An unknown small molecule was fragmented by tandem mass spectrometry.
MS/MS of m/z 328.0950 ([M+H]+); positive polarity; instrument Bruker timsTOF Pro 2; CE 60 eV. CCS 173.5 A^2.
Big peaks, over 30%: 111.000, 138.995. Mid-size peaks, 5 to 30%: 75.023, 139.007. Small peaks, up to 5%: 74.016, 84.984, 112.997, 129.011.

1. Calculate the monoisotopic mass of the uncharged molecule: 327.0874
2. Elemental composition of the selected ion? C15H19ClNO5+
3. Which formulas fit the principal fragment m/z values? 138.995 C7H4ClO+; 111.000 C6H4Cl+; 75.023 C6H3+; 74.016 C6H2+
4. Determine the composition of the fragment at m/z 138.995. C7H4ClO+
5. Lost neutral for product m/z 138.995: C8H15NO4
6. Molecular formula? C15H18ClNO5
7. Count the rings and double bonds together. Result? 7
8. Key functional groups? ester; amide; benzene ring; aryl chloride
9. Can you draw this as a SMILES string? CCOC(=O)C(C)(NC(=O)c1ccc(Cl)cc1)C(=O)OCC
